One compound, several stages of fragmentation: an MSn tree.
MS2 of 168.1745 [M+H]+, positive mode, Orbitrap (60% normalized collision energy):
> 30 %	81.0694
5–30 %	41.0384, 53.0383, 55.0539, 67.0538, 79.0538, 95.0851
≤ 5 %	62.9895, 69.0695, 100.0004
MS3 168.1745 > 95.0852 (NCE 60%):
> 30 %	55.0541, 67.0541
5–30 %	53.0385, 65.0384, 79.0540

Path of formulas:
C11H22N+ -(C4H11N)-> C7H11+
Q: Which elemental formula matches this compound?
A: C11H21N
Q: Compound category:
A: Monoterpenoids
Q: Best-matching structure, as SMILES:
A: CNC1(C)C2CCC(C2)C1(C)C
Q: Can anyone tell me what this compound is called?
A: N,2,3,3-tetramethylbicyclo[2.2.1]heptan-2-amine
Q: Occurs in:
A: Wettsteinia inversa
